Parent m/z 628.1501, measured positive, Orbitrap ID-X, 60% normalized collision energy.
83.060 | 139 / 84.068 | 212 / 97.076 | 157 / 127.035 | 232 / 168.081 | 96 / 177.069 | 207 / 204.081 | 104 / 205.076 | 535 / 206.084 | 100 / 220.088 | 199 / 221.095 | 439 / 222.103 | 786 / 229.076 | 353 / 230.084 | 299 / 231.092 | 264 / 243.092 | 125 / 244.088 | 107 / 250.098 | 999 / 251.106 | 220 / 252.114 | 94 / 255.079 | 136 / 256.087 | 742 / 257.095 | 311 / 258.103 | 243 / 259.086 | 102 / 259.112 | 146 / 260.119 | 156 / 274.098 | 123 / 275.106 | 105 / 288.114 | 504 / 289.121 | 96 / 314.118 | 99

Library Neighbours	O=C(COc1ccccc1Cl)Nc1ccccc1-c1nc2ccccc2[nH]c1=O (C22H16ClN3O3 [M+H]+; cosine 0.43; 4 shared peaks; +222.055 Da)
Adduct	[M+H]+
Formula	C29H27F2N5O5S2
Fragments	222.103 C14H12N3+; 177.069 C6H13N2O2S+; 97.076 C5H9N2+; 84.068 C4H8N2+; 83.060 C4H7N2+
Smiles	COc1ncc(-c2ccc3nccc(C#CCN4CCN(S(C)(=O)=O)CC4)c3c2)cc1NS(=O)(=O)c1ccc(F)cc1F
